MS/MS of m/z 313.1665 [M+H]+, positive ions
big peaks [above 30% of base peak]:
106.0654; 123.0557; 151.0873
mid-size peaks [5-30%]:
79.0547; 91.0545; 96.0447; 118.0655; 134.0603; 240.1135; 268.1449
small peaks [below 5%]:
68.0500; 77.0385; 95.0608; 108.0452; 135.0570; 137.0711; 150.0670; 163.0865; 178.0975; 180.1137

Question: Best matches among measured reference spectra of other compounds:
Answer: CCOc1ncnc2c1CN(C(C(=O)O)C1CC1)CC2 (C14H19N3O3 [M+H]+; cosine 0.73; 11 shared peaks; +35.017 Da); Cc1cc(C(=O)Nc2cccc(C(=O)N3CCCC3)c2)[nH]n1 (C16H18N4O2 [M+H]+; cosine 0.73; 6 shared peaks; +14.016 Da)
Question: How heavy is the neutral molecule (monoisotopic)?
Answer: 312.1586
Question: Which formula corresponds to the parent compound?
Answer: C17H20N4O2
Question: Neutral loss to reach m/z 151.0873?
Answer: C9H10N2O
Question: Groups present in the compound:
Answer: amide, tertiary amine, benzene ring, pyrimidine
Question: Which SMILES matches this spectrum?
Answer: CCOc1ncnc2c1CN(C(C(N)=O)c1ccccc1)CC2
Question: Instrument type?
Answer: Bruker timsTOF Pro 2
Question: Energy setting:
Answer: 40 eV
Question: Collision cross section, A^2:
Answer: 172.9
